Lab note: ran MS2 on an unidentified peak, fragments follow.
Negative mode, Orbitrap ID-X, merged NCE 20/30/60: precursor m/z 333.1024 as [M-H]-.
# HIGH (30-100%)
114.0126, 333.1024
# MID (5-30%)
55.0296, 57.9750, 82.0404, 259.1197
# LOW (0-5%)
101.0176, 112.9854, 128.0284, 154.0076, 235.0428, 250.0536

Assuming [M-H]-, what neutral mass results? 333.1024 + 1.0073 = 334.1097 Da.
Accurate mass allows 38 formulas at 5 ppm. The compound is C15H18N4O3S (-0.9 ppm, 9 rings plus double bonds).
How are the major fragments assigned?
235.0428 C12H11O3S-, loss of C3H6N4
128.0284 C4H6N3S-, loss of C11H11NO3
114.0126 C3H4N3S-, loss of C12H13NO3
82.0404 C3H4N3-, loss of C12H13NO3S
57.9750 CNS-, loss of C14H17N3O3
Structural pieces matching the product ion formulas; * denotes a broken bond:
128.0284 *CSc1nncn1C
114.0126 *Sc1nncn1C
82.0404 *c1nncn1C
Match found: C15H18N4O3S / CC(C)OC(=O)c1cccc(NC(=O)CSc2nncn2C)c1
